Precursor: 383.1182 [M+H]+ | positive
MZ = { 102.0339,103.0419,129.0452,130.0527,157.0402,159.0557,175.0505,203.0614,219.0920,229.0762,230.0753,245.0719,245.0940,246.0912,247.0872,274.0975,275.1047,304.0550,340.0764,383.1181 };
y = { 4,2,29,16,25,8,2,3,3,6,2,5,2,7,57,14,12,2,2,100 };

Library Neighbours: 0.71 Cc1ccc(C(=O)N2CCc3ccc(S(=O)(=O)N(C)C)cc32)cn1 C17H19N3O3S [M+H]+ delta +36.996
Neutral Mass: 382.1100
Candidate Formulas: C19H24ClO4P (+2.2 ppm), C19H18N4O3S (+2.5 ppm), C10H22Cl2F2N6O3 (+2.8 ppm), C14H25Cl2N4O2P (+4.5 ppm), C14H16F2N8OS (-7.0 ppm); 152 CHNOPSFCl formulas within 10 ppm
Formula: C19H18N4O3S
Fragments: 274.0975 C17H12N3O+; 245.0719 C16H9N2O+; 159.0557 C9H7N2O+; 157.0402 C9H5N2O+; 130.0527 C8H6N2+; 129.0452 C8H5N2+
Groups: amide; sulfonamide; benzene ring; pyridine
Smiles: c1c(S(=O)(=O)N(C)C)ccc2c1N(C(=O)c1ccnc3ccncc13)CC2
Name: N,N-dimethyl-1-(1,6-naphthyridine-4-carbonyl)-2,3-dihydro-1H-indole-6-sulfonamide
Instrument: Bruker timsTOF Pro 2
Collision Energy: 20/40/60 eV combined
Ccs: 186.2
